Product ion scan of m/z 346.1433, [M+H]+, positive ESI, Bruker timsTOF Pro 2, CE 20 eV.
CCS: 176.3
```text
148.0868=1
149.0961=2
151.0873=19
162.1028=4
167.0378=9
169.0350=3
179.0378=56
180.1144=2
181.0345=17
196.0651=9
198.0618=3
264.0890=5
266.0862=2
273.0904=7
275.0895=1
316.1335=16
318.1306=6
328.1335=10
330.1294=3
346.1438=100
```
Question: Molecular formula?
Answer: C17H20ClN5O
Question: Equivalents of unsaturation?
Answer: 10
Question: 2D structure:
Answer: Cn1nccc1C1OCCC1NCc1nc2cc(Cl)ccc2n1C
